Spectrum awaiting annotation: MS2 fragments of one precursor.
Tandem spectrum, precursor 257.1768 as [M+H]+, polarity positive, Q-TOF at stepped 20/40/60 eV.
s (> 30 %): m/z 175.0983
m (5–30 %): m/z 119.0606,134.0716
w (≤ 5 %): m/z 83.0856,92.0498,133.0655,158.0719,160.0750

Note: [M+H]+ assumed; M = 257.1768 - 1.0073 = 256.1695 Da.
5 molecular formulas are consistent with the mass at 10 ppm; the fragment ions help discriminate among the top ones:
C12H21FN4O -1.6 ppm, 5%
C15H20N4 +2.8 ppm, 98%
C14H25ClN2 -4.3 ppm, 4%
C14H24O4 +8.1 ppm, 81%
The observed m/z 92.0498 matches C6H6N+, which is contained in C15H20N4 and absent from C14H24O4.
Most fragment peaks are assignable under C15H20N4, so it is kept (+2.8 ppm, RDBE 8).
Sub-formulas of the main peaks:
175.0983 C9H11N4+, loss of C6H10
158.0719 C9H8N3+, loss of C6H13N
92.0498 C6H6N+, loss of C9H15N3
Record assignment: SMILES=CC(Nc1cccc(-c2ncn(C)n2)c1)C1CCC1; formula=C15H20N4
Isomers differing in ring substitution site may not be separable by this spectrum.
